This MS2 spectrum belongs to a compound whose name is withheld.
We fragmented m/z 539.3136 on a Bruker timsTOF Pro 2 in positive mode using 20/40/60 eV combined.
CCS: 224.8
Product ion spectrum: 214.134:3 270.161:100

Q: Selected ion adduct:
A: [2M+H]+
Q: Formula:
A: C16H19N3O
Q: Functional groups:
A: amide; benzene ring; imidazole
Q: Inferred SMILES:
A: CCC(=O)Nc1cccc(-c2cn3c(n2)CCCC3)c1
